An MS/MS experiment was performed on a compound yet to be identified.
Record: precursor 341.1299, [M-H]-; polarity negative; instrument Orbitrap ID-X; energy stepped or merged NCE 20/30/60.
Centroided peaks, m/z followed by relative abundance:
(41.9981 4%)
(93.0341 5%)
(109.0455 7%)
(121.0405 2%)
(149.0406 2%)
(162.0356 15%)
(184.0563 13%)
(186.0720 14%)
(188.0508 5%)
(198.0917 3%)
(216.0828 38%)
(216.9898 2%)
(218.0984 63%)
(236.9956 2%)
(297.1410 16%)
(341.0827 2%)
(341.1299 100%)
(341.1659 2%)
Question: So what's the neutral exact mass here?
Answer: 342.1380
Question: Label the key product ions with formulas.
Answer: 297.1410 C18H18FN2O-; 218.0984 C13H13FNO-; 162.0356 C9H5FNO-
Question: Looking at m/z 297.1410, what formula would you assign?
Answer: C18H18FN2O-
Question: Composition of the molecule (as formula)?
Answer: C19H19FN2O3
Question: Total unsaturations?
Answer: 11
Question: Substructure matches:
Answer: carboxylic acid, amide, benzene ring, pyridine, piperidine, aryl fluoride
Question: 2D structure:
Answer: O=C(O)c1cccc(C(=O)N2CCCCC2Cc2ccc(F)cc2)n1
